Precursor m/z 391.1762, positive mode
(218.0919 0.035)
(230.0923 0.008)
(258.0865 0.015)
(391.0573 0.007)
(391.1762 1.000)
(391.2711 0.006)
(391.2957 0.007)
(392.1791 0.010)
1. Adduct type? [M+H]+
2. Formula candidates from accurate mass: C22H22N4O3 (-0.7 ppm), C17H23ClN8O (+1.5 ppm), C19H28F2O4S (+3.3 ppm), C11H25ClF2N8O3 (-4.4 ppm); 55 CHNOPSFCl formulas within 5 ppm
3. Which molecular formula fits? C22H22N4O3
4. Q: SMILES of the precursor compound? COCc1cc(=O)n(CC(=O)Nc2ccc3c(c2)CCC3)c(-c2ccncc2)n1
5. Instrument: Orbitrap ID-X
6. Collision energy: NCE 20
